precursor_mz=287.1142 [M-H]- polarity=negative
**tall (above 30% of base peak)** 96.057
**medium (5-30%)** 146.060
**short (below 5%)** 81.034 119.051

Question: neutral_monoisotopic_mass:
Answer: 288.1222
Question: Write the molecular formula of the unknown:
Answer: C14H16N4O3
Question: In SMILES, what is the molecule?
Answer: Cn1ncc(CN2CCOc3ccccc3C2C(=O)O)n1
Question: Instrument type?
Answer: Bruker timsTOF Pro 2
Question: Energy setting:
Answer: 20 eV
Question: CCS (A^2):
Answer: 170.3
